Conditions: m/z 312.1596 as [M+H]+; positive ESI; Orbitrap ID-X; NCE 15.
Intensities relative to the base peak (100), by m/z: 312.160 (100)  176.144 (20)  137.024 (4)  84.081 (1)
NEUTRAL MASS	311.1521
FORMULA	C19H21NO3
SMILES	O=C(c1ccc(O)cc1O)N1CCCCC1Cc1ccccc1
